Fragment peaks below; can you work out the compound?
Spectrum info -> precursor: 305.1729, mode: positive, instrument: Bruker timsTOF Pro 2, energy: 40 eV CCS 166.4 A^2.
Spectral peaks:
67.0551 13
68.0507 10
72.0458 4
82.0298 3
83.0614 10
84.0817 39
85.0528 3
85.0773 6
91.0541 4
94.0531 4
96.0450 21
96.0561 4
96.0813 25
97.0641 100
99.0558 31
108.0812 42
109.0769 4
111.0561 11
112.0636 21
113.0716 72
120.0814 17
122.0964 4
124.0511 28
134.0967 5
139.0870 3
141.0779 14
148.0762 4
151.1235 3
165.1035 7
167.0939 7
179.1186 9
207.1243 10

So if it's [M+H]+, the molecule itself is 305.1729 - 1.0073 = 304.1656 Da.
We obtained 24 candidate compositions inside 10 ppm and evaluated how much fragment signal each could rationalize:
C11H21FN6O3 -1.0 ppm, 97%
C12H25N4O3P -2.6 ppm, 97%
C14H20N6O2 +2.8 ppm, 99%
C11H24N6O2S -8.3 ppm, 97%
Candidate C14H20N6O2 preferred (+2.8 ppm, RDBE 8); candidates such as C11H21FN6O3 achieve the same coverage only with more heteroatom kinds.
Key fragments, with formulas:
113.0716 C5H9N2O+, loss of C9H12N4O
108.0812 C7H10N+, loss of C7H11N5O2
99.0558 C4H7N2O+, loss of C10H14N4O
97.0641 C6H9O+, loss of C8H12N6O
84.0817 C5H10N+, loss of C9H11N5O2
Here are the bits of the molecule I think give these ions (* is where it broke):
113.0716 *C(*)Oc1cnn(C)c1
99.0558 *Oc1cnn(C)c1
84.0817 *NC1CCCC1*
Formula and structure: C14H20N6O2; Cn1cc(OC2CCCC2NC(=O)Cc2cnnn2C)cn1
